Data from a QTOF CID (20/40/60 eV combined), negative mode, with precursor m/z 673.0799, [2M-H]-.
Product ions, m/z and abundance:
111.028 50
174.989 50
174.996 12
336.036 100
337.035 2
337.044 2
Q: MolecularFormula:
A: C15H15NO4S2
Q: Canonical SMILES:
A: Cc1cc(S(=O)(=O)N2c3ccccc3CC2C(=O)O)sc1C
